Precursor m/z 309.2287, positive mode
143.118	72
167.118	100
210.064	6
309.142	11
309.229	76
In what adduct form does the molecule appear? [M+H]+. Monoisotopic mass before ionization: 308.2212. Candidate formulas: C16H28N4O2 (+0.6 ppm), C9H28N10S (-1.6 ppm), C13H29FN4O3 (-3.1 ppm), C11H29ClN8 (+3.4 ppm), C14H33N2O3P (-4.7 ppm); 6 CHNOPSFCl formulas within 5 ppm. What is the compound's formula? C16H28N4O2. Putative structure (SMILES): C1CC(CC(N)=O)CCN1C(=O)NC1CCN(C2CC2)CC1. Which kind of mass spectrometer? Orbitrap ID-X. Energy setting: NCE 20%.
